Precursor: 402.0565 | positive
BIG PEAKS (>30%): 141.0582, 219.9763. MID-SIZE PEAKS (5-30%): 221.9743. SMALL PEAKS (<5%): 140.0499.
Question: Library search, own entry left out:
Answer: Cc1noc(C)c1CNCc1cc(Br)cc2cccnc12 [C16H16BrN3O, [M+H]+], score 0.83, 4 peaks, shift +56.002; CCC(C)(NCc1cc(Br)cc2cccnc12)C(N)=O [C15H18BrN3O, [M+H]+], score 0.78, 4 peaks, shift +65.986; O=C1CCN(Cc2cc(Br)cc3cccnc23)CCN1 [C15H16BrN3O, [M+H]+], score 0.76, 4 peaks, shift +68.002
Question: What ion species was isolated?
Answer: [M+H]+
Question: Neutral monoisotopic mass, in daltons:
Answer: 401.0487
Question: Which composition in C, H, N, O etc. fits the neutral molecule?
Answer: C17H16BrN5O2
Question: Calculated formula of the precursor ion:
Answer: C17H17BrN5O2+
Question: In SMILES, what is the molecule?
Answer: NC(=O)c1noc(C2CCCN2Cc2cc(Br)cc3cccnc23)n1
Question: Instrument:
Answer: Bruker timsTOF Pro 2
Question: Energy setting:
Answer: 60 eV
Question: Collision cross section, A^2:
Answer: 179.4
